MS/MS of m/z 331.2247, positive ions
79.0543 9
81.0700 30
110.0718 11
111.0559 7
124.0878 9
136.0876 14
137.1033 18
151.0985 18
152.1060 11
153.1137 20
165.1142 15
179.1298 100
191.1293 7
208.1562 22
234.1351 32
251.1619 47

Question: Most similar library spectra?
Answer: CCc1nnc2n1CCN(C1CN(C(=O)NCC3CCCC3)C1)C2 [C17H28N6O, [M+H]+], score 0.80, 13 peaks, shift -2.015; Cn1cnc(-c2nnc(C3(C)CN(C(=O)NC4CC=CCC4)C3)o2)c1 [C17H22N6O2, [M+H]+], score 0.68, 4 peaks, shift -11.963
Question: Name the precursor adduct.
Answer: [M+H]+
Question: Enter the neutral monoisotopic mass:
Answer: 330.2168
Question: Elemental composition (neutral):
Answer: C17H26N6O
Question: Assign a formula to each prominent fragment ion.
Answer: 251.1619 C11H19N6O+; 234.1351 C11H16N5O+; 208.1562 C10H18N5+; 179.1298 C9H15N4+; 165.1142 C8H13N4+; 153.1137 C7H13N4+; 151.0985 C7H11N4+; 81.0700 C6H9+
Question: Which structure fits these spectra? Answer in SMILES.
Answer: CCc1nnc2n1CCN(C1CN(C(=O)NC3C=CCCC3)C1)C2
Question: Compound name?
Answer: N-(cyclohex-2-en-1-yl)-3-{3-ethyl-5H,6H,7H,8H-[1,2,4]triazolo[4,3-a]pyrazin-7-yl}azetidine-1-carboxamide
Question: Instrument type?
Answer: Bruker timsTOF Pro 2
Question: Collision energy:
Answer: 40 eV
Question: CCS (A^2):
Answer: 183.4
